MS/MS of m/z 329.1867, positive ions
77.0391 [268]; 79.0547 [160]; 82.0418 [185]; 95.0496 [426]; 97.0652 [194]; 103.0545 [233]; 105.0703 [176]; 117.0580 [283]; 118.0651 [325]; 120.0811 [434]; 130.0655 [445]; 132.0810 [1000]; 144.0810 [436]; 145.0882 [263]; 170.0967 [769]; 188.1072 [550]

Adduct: [M+H]+
Candidate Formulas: C13H30Cl2N4O (-0.7 ppm), C19H24N2O3 (+2.2 ppm), C17H21FN6 (-5.3 ppm), C19H24F4 (-6.1 ppm); 37 CHNOPSFCl formulas within 10 ppm
Formula: C19H24N2O3
Diagnostic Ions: 77.0391 = phenyl
Smiles: COCC(NC(C)c1cccc(N2CCCC2=O)c1)c1ccco1
Instrument: Bruker timsTOF Pro 2
Collision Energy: 60 eV
Ccs: 178.8
